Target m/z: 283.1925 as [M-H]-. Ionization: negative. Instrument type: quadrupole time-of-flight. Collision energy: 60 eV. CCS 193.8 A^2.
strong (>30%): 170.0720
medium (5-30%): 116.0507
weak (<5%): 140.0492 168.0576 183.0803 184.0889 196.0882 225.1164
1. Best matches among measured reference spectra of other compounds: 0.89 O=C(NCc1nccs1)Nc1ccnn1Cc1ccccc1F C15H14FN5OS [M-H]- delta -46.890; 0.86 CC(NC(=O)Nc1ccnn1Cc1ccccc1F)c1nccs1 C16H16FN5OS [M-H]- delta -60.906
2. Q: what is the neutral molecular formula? C17H24N4
3. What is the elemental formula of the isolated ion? C17H23N4-
4. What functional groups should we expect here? tertiary amine, benzene ring, piperidine
5. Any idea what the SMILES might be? [nH]1nc(-c2ccccc2)nc1C1CCN(CC(C)C)CC1
